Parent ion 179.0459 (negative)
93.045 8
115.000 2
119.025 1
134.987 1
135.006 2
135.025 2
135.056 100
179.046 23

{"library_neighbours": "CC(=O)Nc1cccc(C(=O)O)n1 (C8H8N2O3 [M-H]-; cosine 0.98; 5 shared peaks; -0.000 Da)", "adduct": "[M-H]-", "candidate_formulas": "C6H10F2N2S (-0.6 ppm), C8H8N2O3 (-1.8 ppm)", "formula": "C8H8N2O3", "smiles": "c1nc(C(=O)O)ccc1NC(C)=O", "instrument": "Orbitrap ID-X", "collision_energy": "NCE 15"}
